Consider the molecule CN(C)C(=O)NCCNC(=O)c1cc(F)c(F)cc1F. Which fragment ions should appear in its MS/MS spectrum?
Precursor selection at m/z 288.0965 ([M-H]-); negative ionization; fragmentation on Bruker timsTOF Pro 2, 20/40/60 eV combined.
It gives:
abundant (30-100%) at m/z 111.0061 131.0121 223.0329.
less abundant (5-30%) at m/z 91.0001.
low abundance (0-5%) at m/z 156.0779.
